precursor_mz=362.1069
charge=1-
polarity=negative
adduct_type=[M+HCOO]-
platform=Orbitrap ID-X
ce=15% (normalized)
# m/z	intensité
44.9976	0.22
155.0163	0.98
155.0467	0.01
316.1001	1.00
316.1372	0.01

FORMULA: C17H19NO3S
SMILES: Cc1ccc(S(=O)(=O)CCCC(=O)Nc2ccccc2)cc1
NAME: N-phenyl-4-tosylbutanamide
